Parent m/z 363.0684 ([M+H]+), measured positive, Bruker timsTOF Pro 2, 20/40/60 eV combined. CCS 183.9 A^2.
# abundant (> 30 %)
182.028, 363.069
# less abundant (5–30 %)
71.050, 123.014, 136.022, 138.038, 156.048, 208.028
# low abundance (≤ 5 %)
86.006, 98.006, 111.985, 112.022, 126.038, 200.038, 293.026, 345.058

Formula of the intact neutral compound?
C16H15ClN4O2S
Identify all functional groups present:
amide, benzene ring, imidazole, thiazole, aryl chloride
Identify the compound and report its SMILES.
Cn1c(NC(=O)c2csc(C3CCCO3)n2)nc2cccc(Cl)c21
